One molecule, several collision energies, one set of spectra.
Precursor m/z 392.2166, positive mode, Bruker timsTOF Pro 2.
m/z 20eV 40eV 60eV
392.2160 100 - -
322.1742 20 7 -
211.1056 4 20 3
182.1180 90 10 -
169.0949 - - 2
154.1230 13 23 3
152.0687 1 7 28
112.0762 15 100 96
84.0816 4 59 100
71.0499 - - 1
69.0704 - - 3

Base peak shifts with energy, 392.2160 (C18H29F3N3O3+) first, then 84.0816 (C5H10N+) at the top of the ramp.
Question: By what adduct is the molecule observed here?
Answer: [M+H]+
Question: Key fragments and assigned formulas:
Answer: 322.1742 C14H23F3N3O2+; 211.1056 C8H14F3N2O+; 182.1180 C10H16NO2+; 154.1230 C9H16NO+; 152.0687 C6H9F3N+; 112.0762 C6H10NO+; 84.0816 C5H10N+
Question: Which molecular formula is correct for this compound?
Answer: C18H28F3N3O3
Question: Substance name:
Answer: N-[1-(1-butanoylpiperidine-3-carbonyl)-6-(trifluoromethyl)piperidin-3-yl]acetamide
Question: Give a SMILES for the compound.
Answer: CCCC(=O)N1CCCC(C(=O)N2CC(NC(C)=O)CCC2C(F)(F)F)C1
